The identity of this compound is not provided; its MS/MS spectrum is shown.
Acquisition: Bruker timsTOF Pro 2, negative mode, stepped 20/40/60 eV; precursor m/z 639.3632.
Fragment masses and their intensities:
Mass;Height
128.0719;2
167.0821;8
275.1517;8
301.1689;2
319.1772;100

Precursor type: [2M-H]-. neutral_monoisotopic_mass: 320.1848. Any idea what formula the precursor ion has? C32H47N8O6-. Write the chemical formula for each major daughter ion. 319.1772 C16H23N4O3-; 275.1517 C14H19N4O2-; 167.0821 C8H11N2O2-. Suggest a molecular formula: C16H24N4O3. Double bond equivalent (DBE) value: 7. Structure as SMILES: CNC(=O)C1(NC(=O)c2n[nH]c3c2CC(C)OC3C)CCCC1.
